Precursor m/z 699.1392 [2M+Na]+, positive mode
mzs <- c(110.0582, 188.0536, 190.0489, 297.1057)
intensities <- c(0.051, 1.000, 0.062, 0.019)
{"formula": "C15H18N2O3S2", "groups": "amide; sulfone; benzene ring; thiazole", "smiles": "Cc1nc(-c2ccccc2)sc1CS(=O)(=O)CC(=O)N(C)C", "instrument": "Bruker timsTOF Pro 2", "collision_energy": "60 eV", "ccs": "245.8"}
